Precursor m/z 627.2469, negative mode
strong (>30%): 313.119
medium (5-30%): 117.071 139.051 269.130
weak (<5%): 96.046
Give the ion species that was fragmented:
[2M-H]-
Neutral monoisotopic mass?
314.1267
Molecular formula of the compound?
C17H18N2O4
Product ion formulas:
313.119 C17H17N2O4-; 269.130 C16H17N2O2-; 139.051 C6H7N2O2-; 117.071 C9H9-
SMILES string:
c1cccc(C2CN(C(=O)c3oc(C)nc3C)CC2C(=O)O)c1
Instrument:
Bruker timsTOF Pro 2
Which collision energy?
40 eV
Collision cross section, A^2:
245.9
